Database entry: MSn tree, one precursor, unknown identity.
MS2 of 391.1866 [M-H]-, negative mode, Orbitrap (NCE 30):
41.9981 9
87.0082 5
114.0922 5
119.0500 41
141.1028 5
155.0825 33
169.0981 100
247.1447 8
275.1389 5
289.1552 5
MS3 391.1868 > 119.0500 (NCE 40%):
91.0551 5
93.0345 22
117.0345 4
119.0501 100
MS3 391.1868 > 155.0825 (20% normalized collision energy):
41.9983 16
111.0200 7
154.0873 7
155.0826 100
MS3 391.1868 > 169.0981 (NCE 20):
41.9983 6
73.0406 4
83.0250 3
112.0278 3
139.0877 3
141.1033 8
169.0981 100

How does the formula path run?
C20H27N2O6- -(C12H20N2O5)-> C8H7O-
C20H27N2O6- -(C13H16O4)-> C7H11N2O2-
C20H27N2O6- -(C12H14O4)-> C8H13N2O2-
FORMULA: C20H28N2O6
NAME: JPM-OEt
SMILES: c1(CCNC(=O)C(CC(C)C)NC(=O)C2OC2C(=O)OCC)ccc(O)cc1
